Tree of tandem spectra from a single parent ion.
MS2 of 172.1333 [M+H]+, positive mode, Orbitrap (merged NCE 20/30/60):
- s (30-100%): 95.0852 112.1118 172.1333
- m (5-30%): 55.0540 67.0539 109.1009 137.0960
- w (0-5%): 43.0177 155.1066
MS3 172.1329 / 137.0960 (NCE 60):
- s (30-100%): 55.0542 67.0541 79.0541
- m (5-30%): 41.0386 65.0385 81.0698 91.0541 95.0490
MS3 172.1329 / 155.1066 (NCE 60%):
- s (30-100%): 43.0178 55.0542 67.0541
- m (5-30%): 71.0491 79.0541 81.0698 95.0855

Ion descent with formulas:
C9H18NO2+, minus H5NO gives C9H13O+
C9H18NO2+, minus H3N gives C9H15O2+
{"formula": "C9H17NO2", "smiles": "N1C(C)(C)CCC1(C)CC(=O)O"}
